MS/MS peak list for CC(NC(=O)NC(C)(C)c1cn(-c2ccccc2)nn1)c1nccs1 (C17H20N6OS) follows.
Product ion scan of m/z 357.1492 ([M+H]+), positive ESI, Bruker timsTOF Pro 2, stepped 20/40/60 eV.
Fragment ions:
Small peaks: 86.007 [C3H4NS+]; 115.055; 130.061
Mid-size peaks: 77.040 [C6H5+]; 129.049 [C5H9N2S+]; 157.089; 172.055 [C6H10N3OS+]; 186.103 [C11H12N3+]
Big peaks: 104.050; 112.022 [C5H6NS+]; 143.074; 158.097
Collision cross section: 186.7
